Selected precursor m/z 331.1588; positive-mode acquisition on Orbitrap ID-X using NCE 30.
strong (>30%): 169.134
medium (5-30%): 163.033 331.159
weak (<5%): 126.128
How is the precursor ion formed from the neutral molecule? [M+H]+. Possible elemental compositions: C17H22N4OS (+0.3 ppm), C12H25F2N2O4P (-1.4 ppm), C14H20F6N2 (-4.7 ppm); 25 CHNOPSFCl formulas within 5 ppm. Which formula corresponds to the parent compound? C17H22N4OS. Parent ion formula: C17H23N4OS+. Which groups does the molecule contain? amide, tertiary amine, benzene ring, piperidine. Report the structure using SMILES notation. c1ccccc1-c1nsc(C(=O)NCC2CCN(CC)CC2)n1.
